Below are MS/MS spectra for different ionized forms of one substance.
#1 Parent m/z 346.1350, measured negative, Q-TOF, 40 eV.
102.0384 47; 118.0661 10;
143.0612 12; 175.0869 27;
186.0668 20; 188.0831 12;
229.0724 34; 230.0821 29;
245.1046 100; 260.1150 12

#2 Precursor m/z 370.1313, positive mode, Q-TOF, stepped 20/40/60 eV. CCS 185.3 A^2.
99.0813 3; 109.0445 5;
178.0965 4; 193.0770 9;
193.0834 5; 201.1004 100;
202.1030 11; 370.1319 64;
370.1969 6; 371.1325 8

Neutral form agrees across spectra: 347.1423 from 346.1350 as [M-H]-, 347.1421 from 370.1313 as [M+Na]+.
Elemental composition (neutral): C16H21N5O2S. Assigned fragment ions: from the [M+Na]+ precursor, 201.1004 C10H14N2NaO+; 178.0965 C9H12N3O+. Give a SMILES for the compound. CNC(=O)c1ccc(CN(C)C(=O)Nc2nnc(C(C)C)s2)cc1.
